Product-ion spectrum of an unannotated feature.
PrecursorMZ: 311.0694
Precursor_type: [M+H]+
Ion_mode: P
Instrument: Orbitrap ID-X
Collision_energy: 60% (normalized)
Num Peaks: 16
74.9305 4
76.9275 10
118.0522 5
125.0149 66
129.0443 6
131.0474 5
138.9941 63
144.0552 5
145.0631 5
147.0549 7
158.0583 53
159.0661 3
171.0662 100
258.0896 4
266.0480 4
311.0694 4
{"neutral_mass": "310.0621", "precursor_ion": "C16H12ClN4O+", "fragments": "258.0896 C16H10N4+; 171.0662 C9H7N4+; 159.0661 C8H7N4+; 158.0583 C8H6N4+; 138.9941 C7H4ClO+; 125.0149 C7H6Cl+", "diagnostic_ions": "125.0149 = chlorobenzyl", "formula": "C16H11ClN4O", "rdbe": "13", "groups": "ketone; benzene ring; imidazole; aryl chloride", "smiles": "n1cnc2n(CC(=O)c3ccc(Cl)cc3)c3ccccc3n12"}
